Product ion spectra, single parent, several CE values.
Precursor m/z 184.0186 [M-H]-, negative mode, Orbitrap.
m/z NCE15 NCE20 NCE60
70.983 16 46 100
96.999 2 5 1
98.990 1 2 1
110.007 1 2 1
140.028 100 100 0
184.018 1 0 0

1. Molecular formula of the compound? C6H7N3O2S
2. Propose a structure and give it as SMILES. O=C(O)C1CSc2cnnn2C1
